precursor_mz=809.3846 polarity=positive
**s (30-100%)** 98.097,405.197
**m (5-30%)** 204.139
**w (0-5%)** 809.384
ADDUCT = [2M+H]+
FORMULA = C20H28N4O3S
PRECURSOR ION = C40H57N8O6S2+
SMILES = CN1CCC(Oc2ccc(CNS(=O)(=O)c3cn4c(n3)CCCC4)cc2)CC1
INSTRUMENT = Bruker timsTOF Pro 2
COLLISION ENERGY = 20/40/60 eV combined
CCS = 281.7
